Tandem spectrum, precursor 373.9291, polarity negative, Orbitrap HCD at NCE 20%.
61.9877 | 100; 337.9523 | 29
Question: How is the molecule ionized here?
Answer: [M+Cl]-
Question: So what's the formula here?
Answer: C10H14BrNO3S2
Question: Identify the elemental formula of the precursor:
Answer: C10H14BrClNO3S2-
